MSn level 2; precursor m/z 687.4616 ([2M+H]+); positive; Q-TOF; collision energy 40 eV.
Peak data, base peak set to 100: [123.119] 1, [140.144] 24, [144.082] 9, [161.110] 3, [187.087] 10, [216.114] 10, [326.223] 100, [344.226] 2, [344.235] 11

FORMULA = C20H29N3O2
SMILES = CC(O)(CNC(=O)NCCc1c[nH]c2ccccc12)C1CCCCC1
